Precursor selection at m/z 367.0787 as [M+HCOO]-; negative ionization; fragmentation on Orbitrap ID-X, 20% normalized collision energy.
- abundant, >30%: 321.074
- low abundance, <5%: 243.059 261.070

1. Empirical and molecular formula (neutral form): C15H18N2O2S2
2. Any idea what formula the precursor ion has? C16H19N2O4S2-
3. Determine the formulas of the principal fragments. 321.074 C15H17N2O2S2-
4. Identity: N-[(6-hydroxy-1,4-dithiepan-6-yl)methyl]-1H-indole-2-carboxamide
5. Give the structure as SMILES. N(CC1(O)CSCCSC1)C(=O)c1cc2ccccc2[nH]1
